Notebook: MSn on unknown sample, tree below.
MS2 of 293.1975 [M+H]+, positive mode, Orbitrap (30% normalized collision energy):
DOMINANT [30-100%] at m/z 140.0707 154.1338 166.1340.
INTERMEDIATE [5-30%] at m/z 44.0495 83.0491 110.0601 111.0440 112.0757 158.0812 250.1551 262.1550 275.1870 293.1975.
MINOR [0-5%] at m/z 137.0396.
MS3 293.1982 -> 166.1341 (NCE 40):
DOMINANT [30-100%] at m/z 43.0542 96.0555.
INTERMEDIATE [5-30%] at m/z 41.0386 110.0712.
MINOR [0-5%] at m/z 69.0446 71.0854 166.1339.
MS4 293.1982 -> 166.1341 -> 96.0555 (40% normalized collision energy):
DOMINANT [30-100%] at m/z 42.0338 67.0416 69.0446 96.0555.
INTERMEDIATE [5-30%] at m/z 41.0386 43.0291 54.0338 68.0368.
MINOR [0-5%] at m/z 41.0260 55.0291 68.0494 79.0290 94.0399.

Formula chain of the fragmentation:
C15H25N4O2+ -(C6H9NO2)-> C9H16N3+ -(C5H10)-> C4H6N3+
Which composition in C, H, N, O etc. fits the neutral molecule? C15H24N4O2. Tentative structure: CC(C)CCn1ccc(NC(=O)C23CNCC2COC3)n1.
